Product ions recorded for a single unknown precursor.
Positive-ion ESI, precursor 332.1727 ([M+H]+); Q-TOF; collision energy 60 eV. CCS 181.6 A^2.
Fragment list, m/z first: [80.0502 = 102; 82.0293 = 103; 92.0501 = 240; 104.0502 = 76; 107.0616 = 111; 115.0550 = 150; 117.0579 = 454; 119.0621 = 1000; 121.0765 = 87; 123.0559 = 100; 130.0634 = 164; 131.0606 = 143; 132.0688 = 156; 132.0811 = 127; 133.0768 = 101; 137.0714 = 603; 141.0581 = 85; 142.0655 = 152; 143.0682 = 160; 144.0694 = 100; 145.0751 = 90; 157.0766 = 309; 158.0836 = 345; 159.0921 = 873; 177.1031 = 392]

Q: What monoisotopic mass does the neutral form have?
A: 331.1644
Q: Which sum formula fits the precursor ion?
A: C16H22N5O3+
Q: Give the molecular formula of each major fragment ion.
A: 159.0921 C10H11N2+; 137.0714 C7H9N2O+; 119.0621 C7H7N2+
Q: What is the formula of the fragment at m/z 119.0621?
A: C7H7N2+
Q: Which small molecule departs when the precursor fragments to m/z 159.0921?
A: C6H11N3O3
Q: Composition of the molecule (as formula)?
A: C16H21N5O3
Q: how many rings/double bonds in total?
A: 9
Q: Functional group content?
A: alcohol, pyridine, pyrrolidine, pyrimidine
Q: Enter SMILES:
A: Cn1c(N2CCC(Nc3ccnc(CO)c3)C2)cc(=O)n(C)c1=O
